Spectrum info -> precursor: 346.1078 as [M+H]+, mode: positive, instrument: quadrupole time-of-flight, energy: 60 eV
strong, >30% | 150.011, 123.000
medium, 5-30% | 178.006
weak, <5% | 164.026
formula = C16H16ClN5O2
smiles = O=C(c1cc2cc(Cl)ccc2[nH]1)N1CCOC(Cn2ccnn2)C1
